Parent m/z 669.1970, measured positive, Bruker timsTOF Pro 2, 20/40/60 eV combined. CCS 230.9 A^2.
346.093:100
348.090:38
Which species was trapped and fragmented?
[2M+Na]+
State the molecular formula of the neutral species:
C15H18ClN3O3
